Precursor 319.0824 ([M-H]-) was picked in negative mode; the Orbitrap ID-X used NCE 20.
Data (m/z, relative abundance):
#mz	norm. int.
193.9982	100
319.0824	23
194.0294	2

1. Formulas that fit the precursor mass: C16H16O7 (+0.2 ppm), C8H18ClFN4O6 (-0.7 ppm), C14H16ClF3N2O (-2.0 ppm); 38 CHNOPSFCl formulas within 5 ppm
2. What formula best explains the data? C14H16ClF3N2O
3. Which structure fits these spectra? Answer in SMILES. O=C(Nc1ccc(Cl)c(C(F)(F)F)c1)NC1CCCCC1
